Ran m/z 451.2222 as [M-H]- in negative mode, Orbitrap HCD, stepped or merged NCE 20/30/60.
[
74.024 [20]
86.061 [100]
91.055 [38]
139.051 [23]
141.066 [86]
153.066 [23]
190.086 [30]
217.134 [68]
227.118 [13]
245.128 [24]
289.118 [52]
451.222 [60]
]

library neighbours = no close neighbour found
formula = C26H32N2O5
name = Delapril
smiles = CCOC(=O)C(CCc1ccccc1)NC(C)C(=O)N(CC(=O)O)C1Cc2ccccc2C1
